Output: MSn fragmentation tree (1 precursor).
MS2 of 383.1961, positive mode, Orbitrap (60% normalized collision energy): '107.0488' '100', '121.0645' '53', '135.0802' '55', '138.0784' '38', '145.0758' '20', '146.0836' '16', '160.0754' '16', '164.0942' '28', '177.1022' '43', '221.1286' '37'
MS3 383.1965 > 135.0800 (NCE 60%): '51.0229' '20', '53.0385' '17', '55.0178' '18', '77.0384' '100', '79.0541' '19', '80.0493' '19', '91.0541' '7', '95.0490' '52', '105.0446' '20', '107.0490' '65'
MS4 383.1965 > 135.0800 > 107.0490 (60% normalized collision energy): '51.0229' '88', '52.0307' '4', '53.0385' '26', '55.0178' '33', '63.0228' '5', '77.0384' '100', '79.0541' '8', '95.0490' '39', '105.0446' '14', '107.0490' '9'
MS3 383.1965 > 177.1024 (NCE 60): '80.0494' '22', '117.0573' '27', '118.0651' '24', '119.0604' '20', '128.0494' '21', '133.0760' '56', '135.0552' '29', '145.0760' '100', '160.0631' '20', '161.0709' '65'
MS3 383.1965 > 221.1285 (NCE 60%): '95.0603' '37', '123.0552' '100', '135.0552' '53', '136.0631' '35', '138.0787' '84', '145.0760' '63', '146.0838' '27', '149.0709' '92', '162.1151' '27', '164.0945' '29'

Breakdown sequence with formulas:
C22H27N2O4+ -(C13H16N2O3)-> C9H11O+ -(C2H4)-> C7H7O+
C22H27N2O4+ -(C12H14O3)-> C10H13N2O+
C22H27N2O4+ -(C10H10O2)-> C12H17N2O2+
{"adduct": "[M+H]+", "formula": "C22H26N2O4", "smiles": "CCOc1ccc(CC(=O)Nc2ccc(N3CCCCC3=O)c(OC)c2)cc1"}
